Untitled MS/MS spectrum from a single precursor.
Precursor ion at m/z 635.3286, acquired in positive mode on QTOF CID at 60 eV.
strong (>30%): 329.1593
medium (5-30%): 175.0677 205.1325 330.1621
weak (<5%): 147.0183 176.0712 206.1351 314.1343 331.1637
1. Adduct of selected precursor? [2M+Na]+
2. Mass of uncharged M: 306.1692
3. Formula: C15H22N4O3
4. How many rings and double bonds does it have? 7
5. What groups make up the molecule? amide; methoxy; pyrazole
6. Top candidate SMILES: COc1cc(C(=O)N2CCCCC(NC(=O)C3CC3)C2)n[nH]1
